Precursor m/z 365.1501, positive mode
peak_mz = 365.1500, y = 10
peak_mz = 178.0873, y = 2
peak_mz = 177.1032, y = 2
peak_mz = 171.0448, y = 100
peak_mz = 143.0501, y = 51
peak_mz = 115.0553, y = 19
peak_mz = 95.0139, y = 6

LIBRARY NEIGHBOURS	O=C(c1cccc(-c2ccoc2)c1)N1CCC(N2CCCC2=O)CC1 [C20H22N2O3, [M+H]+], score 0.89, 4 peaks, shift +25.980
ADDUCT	[M+H]+
NEUTRAL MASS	364.1423
CANDIDATE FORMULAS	C21H26ClFS (+0.1 ppm), C21H20N2O4 (+1.4 ppm), C15H29N2O2PS2 (+5.5 ppm), C16H26FO6P (-6.3 ppm); 99 CHNOPSFCl formulas within 10 ppm
FORMULA	C21H20N2O4
RDBE	13
SMILES	C1CC(NC(=O)c2cc(O)c3ccccc3c2)CCN1C(=O)c1ccco1
INSTRUMENT	Bruker timsTOF Pro 2
COLLISION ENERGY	stepped 20/40/60 eV
CCS	190.0
